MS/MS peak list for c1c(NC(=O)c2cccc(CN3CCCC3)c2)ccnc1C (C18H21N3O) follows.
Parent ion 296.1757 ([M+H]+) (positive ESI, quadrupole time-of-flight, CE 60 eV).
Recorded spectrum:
High (30-100%) | 91.0549
Mid (5-30%) | 90.0472, 110.0610, 119.0497, 135.0559
Low (0-5%) | 65.0398, 89.0398, 167.0734, 184.0764
Ion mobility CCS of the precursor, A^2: 181.6
